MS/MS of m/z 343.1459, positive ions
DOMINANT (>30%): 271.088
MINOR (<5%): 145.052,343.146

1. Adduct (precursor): [M+H]+
2. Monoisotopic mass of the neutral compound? 342.1380
3. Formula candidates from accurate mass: C19H19FN2O3 (+1.9 ppm), C11H26N4O4S2 (-2.7 ppm), C16H26ClF3S (-2.8 ppm), C15H23F4O2P (+4.2 ppm); 34 CHNOPSFCl formulas within 5 ppm
4. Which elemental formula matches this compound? C19H19FN2O3
5. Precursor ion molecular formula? C19H20FN2O3+
6. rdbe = 11
7. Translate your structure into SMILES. CC(C)(O)COc1ccc2c(Oc3ccc(N)cc3F)ccnc2c1
8. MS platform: Orbitrap ID-X
9. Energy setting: NCE 45%
